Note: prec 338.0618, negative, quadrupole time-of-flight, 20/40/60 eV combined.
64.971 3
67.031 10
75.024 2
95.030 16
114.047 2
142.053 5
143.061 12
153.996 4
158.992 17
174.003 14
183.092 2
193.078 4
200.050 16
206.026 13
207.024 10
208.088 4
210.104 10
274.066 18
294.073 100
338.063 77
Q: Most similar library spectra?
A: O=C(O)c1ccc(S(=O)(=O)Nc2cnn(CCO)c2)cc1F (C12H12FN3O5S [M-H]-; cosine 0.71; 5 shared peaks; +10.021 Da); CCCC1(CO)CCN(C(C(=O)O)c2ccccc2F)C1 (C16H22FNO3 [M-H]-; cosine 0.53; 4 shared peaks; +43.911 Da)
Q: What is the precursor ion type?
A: [M-H]-
Q: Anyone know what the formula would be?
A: C14H14FN3O4S
Q: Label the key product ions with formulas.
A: 294.073 C13H13FN3O2S-, 200.050 C7H10N3O2S-, 174.003 C6H5FNO2S-, 158.992 C6H4FO2S-, 153.996 C6H4NO2S-, 95.030 C6H4F-, 64.971 HO2S-
Q: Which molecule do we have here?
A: 4-fluoro-3-{[3-(1H-pyrazol-1-yl)pyrrolidin-1-yl]sulfonyl}benzoic acid
Q: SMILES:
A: O=C(O)c1ccc(F)c(S(=O)(=O)N2CCC(n3cccn3)C2)c1
